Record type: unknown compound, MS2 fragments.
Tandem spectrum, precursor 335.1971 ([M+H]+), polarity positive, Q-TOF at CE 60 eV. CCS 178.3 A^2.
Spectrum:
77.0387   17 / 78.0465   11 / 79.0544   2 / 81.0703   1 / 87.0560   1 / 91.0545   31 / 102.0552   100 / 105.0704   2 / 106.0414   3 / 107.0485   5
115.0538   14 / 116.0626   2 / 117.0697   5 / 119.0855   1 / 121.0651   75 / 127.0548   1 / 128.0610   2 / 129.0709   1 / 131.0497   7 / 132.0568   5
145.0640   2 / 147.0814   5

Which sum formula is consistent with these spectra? C18H26N2O4
Which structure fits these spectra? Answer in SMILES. COC(=O)N(C)CC(=O)N1CCCCCC1c1ccc(OC)cc1
